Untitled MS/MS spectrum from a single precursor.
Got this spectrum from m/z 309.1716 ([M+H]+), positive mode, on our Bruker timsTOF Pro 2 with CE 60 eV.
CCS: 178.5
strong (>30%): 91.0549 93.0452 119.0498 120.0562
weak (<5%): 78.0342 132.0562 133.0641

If [M+H]+ is correct, the neutral compound is 309.1716 - 1.0073 = 308.1643 Da.
formula_candidates=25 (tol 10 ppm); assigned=C18H20N4O; error=+2.0 ppm; rdbe=11
My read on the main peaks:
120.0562 C6H6N3+, loss of C12H15NO
119.0498 C8H7O+, loss of C10H14N4
91.0549 C7H7+, loss of C11H14N4O
78.0342 C5H4N+, loss of C13H17N3O
Fragment-to-structure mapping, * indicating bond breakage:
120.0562 *c1nnc2ccccn12
119.0498 *C(=O)c1ccccc1C
91.0549 *c1ccccc1C
Everything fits CCCC(NC(=O)c1ccccc1C)c1nnc2ccccn12, a C18H20N4O molecule.
